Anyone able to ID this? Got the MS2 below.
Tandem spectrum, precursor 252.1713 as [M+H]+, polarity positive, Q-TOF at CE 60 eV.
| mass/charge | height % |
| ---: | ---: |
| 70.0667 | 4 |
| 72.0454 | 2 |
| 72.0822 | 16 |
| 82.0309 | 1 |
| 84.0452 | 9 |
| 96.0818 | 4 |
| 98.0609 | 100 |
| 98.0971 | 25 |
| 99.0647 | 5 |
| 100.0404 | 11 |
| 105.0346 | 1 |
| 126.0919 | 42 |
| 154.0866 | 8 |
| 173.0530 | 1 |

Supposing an [M+H]+ ion, M works out to 252.1713 - 1.0073 = 251.1640 Da.
Against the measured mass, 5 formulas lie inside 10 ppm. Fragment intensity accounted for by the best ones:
C10H22FN3O3 -2.0 ppm, 21%
C13H21N3O2 +2.6 ppm, 97%
C11H26NO3P -4.0 ppm, 20%
C12H26ClNO2 -4.7 ppm, 7%
C8H22ClN7 +6.0 ppm, 23%
Second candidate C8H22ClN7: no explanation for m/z 98.0609. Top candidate C13H21N3O2: C5H8NO+.
The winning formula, C13H21N3O2, shows a +2.6 ppm deviation and RDBE 5.
Going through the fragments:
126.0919 C7H12NO+, loss of C6H10N2O
98.0971 C6H12N+, loss of C7H10N2O2
98.0609 C5H8NO+, loss of C8H14N2O
96.0818 C6H10N+, loss of C7H12N2O2
84.0452 C4H6NO+, loss of C9H16N2O
72.0822 C4H10N+, loss of C9H12N2O2
70.0667 C4H8N+, loss of C9H14N2O2; pyrrolinium (proline/pyrrolidine immonium)
Match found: C13H21N3O2 / CC(C)(C)c1noc(CCC(=O)N2CCCC2)n1
